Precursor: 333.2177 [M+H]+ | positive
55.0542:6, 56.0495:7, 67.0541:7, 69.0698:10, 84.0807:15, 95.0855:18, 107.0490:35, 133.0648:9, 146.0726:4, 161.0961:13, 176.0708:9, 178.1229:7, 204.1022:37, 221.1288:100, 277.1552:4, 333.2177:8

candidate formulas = C19H28N2O3 (+1.3 ppm), C17H30F2N2S (+1.9 ppm), C16H29FN2O4 (-2.1 ppm), C9H26F2N8O3 (+2.5 ppm); 9 CHNOPSFCl formulas within 5 ppm
formula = C19H28N2O3
fragments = 221.1288 C12H17N2O2+; 204.1022 C12H14NO2+; 107.0490 C7H7O+
smiles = C1C(NC(=O)N2CCC(c3ccc(O)cc3)CC2)CCOC1(C)C
instrument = Orbitrap ID-X
collision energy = NCE 20/30/60 merged
